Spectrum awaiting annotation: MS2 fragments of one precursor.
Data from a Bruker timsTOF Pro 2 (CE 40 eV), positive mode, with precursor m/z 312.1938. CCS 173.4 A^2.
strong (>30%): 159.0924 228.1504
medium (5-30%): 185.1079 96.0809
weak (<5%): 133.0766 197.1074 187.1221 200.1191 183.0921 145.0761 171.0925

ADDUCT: [M+H]+
FORMULA: C16H21N7
SMILES: Cc1ccc2[nH]c(C3CCCN(Cc4nnnn4C)C3)nc2c1
NAME: 5-methyl-2-{1-[(1-methyl-1H-1,2,3,4-tetrazol-5-yl)methyl]piperidin-3-yl}-1H-1,3-benzodiazole
